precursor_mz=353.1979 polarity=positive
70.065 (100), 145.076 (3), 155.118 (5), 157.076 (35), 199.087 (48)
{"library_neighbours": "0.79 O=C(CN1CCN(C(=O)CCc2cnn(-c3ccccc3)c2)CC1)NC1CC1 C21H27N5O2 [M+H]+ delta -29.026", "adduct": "[M+H]+", "neutral_mass": "352.1899", "formula": "C20H24N4O2", "fragments": "199.087 C12H11N2O+, 157.076 C10H9N2+, 155.118 C8H15N2O+, 145.076 C9H9N2+, 70.065 C4H8N+", "smiles": "c1(CCC(=O)N2CCCC2C(=O)NC2CC2)cnn(-c2ccccc2)c1", "instrument": "Bruker timsTOF Pro 2", "collision_energy": "40 eV", "ccs": "182.7"}
